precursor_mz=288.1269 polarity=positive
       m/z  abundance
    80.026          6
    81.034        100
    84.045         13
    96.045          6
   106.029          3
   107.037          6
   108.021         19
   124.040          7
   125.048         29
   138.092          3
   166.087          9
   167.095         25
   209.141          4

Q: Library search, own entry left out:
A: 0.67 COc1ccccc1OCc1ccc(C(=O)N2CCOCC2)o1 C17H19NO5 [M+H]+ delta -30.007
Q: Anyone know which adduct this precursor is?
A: [M+H]+
Q: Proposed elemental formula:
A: C13H21NO4S
Q: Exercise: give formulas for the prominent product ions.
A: 167.095 C9H13NO2+, 166.087 C9H12NO2+, 108.021 C6H4O2+, 84.045 C4H6NO+, 81.034 C5H5O+
Q: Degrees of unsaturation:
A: 4
Q: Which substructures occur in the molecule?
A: amide; sulfone; furan
Q: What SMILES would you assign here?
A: CC(C)N(C(=O)c1ccc(CS(C)(=O)=O)o1)C(C)C
Q: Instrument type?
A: Bruker timsTOF Pro 2
Q: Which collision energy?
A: 40 eV
Q: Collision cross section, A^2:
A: 165.4
